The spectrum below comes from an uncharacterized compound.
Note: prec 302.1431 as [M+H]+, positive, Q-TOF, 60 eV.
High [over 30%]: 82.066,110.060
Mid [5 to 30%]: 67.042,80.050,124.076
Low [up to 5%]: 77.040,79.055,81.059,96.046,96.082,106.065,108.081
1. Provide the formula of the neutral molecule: C14H23NO4S
2. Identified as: 1-{[(3-ethyl-5-methyl-1,2-oxazol-4-yl)methanesulfonyl]methyl}cyclohexan-1-ol
3. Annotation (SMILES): CCc1noc(C)c1CS(=O)(=O)CC1(O)CCCCC1
